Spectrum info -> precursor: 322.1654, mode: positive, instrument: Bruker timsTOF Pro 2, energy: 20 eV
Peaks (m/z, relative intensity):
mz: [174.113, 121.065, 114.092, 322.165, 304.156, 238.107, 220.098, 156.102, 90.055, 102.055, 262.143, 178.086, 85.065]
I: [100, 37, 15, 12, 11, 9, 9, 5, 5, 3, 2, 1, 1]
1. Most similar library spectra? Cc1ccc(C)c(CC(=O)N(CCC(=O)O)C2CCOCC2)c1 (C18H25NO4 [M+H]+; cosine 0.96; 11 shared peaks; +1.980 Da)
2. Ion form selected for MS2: [M+H]+
3. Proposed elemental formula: C17H23NO5
4. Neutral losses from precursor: H2O (water) to 304.156
5. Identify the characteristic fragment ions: 121.065 = methoxybenzyl
6. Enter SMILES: COc1ccc(CC(=O)N(CCC(=O)O)C2CCOCC2)cc1
